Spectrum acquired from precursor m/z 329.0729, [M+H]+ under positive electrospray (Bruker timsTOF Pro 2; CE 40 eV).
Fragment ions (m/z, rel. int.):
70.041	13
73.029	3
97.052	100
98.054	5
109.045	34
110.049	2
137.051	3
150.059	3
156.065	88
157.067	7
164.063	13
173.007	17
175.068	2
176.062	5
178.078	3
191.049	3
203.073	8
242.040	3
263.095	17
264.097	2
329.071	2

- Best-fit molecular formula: C12H13FN4O4S
- Can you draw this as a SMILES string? COC(=O)Cn1cnc(NS(=O)(=O)c2cc(C)cc(F)c2)n1
